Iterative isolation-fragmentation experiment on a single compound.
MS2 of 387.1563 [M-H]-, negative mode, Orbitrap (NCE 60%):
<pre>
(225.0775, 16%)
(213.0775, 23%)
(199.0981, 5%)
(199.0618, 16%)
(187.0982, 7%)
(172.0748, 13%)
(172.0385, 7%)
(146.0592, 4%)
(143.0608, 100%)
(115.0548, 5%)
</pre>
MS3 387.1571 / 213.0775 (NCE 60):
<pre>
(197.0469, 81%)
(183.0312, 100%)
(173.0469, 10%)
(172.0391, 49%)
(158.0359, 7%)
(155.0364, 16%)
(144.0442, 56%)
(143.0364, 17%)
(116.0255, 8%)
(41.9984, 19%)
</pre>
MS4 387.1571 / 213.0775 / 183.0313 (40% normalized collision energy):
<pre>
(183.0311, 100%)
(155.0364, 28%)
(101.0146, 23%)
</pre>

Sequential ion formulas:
C21H19N6O2-, minus C10H10N2O gives C11H9N4O-, minus C2H6 gives C9H3N4O-
Q: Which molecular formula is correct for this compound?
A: C21H20N6O2
Q: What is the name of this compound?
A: N-[2-(morpholin-4-yl)-1H-1,3-benzodiazol-5-yl]-3-phenyl-1H-pyrazole-4-carboxamide
Q: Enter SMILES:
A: O=C(Nc1ccc2nc(N3CCOCC3)[nH]c2c1)c1cn[nH]c1-c1ccccc1
